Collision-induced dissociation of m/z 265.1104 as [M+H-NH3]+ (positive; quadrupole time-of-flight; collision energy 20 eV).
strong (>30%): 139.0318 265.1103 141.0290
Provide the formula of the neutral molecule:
C14H20ClN3O
Translate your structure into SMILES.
Cc1cc(CNC2CCN(C(N)=O)CC2)ccc1Cl
